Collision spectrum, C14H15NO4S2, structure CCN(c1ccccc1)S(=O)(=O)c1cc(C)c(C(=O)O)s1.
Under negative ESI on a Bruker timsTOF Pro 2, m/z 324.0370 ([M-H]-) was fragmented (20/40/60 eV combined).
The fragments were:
large, over 30%: [280.0466]
medium, 5 to 30%: [159.9660	120.0821	80.9799]
Ion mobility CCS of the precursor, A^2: 182.7
